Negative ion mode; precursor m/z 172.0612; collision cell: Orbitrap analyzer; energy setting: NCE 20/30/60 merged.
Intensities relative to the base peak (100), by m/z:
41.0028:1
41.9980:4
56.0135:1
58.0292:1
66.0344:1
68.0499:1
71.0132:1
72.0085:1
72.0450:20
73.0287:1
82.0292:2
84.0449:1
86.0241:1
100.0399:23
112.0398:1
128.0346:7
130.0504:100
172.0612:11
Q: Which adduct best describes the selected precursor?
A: [M-H]-
Q: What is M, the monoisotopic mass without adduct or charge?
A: 173.0688
Q: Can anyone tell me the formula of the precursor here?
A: C7H10NO4-
Q: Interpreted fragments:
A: 130.0504 C5H8NO3-; 128.0346 C5H6NO3-; 100.0399 C4H6NO2-; 72.0450 C3H6NO-; 41.9980 CNO-
Q: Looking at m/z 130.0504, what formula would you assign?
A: C5H8NO3-
Q: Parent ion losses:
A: C2H2O (ketene) to 130.0504
Q: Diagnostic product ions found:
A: 41.9980 = cyanate
Q: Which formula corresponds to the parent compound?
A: C7H11NO4
Q: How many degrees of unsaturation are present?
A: 3
Q: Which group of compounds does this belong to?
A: Amino acids, peptides, and analogues
Q: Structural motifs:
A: carboxylic acid, amide, alcohol, pyrrolidine
Q: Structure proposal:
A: CC(=O)N1CC(O)CC1C(=O)O
